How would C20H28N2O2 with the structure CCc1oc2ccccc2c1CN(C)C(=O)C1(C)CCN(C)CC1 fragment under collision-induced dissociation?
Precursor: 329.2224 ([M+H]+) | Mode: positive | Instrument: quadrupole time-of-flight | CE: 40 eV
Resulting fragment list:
high (>30%): 159.0808
mid (5-30%): 112.1124 131.0495 131.0858 140.1074 171.1496
low (<5%): 91.0544 144.0572 169.1339 329.2226
CCS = 175.8
